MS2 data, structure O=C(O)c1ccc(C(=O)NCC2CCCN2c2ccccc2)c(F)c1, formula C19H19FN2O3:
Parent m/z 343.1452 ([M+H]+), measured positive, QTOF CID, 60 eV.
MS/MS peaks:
# Large
77.038; 83.029; 104.050; 106.065; 132.081; 160.113; 167.015
# Medium
118.065; 130.066; 139.019; 146.096; 158.097
CCS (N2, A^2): 182.2
